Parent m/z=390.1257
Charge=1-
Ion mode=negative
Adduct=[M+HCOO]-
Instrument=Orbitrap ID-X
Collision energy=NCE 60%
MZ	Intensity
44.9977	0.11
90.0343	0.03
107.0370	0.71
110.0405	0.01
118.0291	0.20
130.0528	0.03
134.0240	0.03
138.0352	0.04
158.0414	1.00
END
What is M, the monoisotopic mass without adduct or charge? 345.1289
Formula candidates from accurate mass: C13H18ClF2N7 (-1.5 ppm), C18H17F2N3O2 (-4.0 ppm), C10H18F3N5O5 (+4.3 ppm); 34 CHNOPSFCl formulas within 5 ppm
Formula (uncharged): C18H17F2N3O2
Main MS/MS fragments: 118.0291 C7H4NO-, 107.0370 C6H5NO-, 90.0343 C6H4N-
Predicted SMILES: CCn1cc(NC(=O)Nc2ccc(OC(F)F)cc2)c2ccccc21
